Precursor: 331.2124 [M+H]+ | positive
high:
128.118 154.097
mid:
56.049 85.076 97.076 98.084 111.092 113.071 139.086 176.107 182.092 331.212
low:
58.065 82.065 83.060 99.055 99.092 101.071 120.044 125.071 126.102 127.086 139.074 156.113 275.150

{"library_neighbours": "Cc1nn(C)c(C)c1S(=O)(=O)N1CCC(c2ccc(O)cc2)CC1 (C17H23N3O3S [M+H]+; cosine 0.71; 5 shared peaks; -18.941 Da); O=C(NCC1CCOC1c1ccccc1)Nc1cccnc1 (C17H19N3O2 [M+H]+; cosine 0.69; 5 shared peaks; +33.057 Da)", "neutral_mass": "330.2056", "candidate_formulas": "C18H26N4O2 (-1.4 ppm), C10H28ClFN8O (-2.2 ppm), C13H26F4N4O (+2.6 ppm), C17H30O6 (+2.7 ppm), C11H26N10S (-3.4 ppm); 12 CHNOPSFCl formulas within 5 ppm", "formula": "C18H26N4O2", "precursor_ion": "C18H27N4O2+", "name": "N-(4-Tert-butylphenyl)-3-(3-oxopiperazin-1-yl)azetidine-1-carboxamide", "smiles": "c1cc(C(C)(C)C)ccc1NC(=O)N1CC(N2CCNC(=O)C2)C1", "instrument": "Orbitrap ID-X", "collision_energy": "NCE 30"}
